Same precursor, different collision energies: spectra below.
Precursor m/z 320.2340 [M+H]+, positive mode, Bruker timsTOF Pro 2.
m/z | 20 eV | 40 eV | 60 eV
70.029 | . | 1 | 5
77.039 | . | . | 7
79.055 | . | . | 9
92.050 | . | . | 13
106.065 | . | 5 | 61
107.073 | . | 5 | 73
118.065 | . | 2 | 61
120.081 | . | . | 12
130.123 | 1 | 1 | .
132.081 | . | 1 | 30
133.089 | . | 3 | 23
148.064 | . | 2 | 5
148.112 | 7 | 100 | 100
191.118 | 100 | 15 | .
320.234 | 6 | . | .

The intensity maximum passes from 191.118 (C11H15N2O+) at low energy to 148.112 (C10H14N+) at high energy.
Formula	C18H29N3O2
Smiles	C1N(C(=O)NC(c2ncccc2C)C(C)C)CCOC1(C)CC
Name	2-ethyl-2-methyl-N-[2-methyl-1-(3-methylpyridin-2-yl)propyl]morpholine-4-carboxamide
